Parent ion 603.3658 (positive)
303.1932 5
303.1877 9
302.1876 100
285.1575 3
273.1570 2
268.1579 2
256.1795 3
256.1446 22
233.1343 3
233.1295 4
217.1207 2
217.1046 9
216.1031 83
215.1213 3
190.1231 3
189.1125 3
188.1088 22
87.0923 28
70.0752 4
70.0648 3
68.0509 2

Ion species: [2M+H]+
Write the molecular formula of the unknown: C17H23N3O2
Annotate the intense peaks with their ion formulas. 302.1876 C17H24N3O2+; 256.1446 C15H18N3O+; 216.1031 C13H14NO2+; 188.1088 C12H14NO+; 87.0923 C4H11N2+
Suggested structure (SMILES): Cc1ccc(N2CCC(C(=O)N3CCC(N)C3)C2=O)cc1C
Instrument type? Bruker timsTOF Pro 2
CE: 60 eV
Collision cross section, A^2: 245.3
